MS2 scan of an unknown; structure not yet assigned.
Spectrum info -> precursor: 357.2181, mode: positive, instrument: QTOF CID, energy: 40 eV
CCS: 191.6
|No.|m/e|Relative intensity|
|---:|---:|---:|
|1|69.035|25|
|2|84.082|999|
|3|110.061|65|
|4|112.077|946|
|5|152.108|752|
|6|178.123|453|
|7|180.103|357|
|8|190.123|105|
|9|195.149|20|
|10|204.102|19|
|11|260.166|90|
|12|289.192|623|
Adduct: [M+H]+
Neutral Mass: 356.2100
Precursor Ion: C21H29N2O3+
Fragments: 152.108 C9H14NO+; 112.077 C6H10NO+; 84.082 C5H10N+
Diagnostic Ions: 84.082 = tetrahydropyridinium (piperidine type)
Formula: C21H28N2O3
Rdbe: 9
Groups: amide, benzene ring, piperidine
Smiles: c1cccc(OC2CCN(C(=O)C3CCCN(C(=O)C4CC4)C3)CC2)c1
